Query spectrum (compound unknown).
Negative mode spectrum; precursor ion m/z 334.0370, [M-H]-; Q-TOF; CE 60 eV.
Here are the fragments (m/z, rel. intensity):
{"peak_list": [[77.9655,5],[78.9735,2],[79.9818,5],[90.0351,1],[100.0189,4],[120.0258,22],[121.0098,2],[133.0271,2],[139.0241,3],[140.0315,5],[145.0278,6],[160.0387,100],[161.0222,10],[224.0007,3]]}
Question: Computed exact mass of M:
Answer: 335.0439
Question: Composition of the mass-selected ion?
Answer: C13H11F3NO4S-
Question: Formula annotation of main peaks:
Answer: 145.0278 C7H4F3-, 79.9818 H2NO2S-, 77.9655 NO2S-
Question: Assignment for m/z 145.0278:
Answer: C7H4F3-
Question: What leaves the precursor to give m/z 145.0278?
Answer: C6H7NO4S
Question: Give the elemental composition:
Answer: C13H12F3NO4S
Question: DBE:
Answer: 7
Question: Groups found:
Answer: carboxylic acid, sulfonamide, benzene ring, trifluoromethyl
Question: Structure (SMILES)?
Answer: O=C(O)C1C=CC(NS(=O)(=O)c2cccc(C(F)(F)F)c2)C1
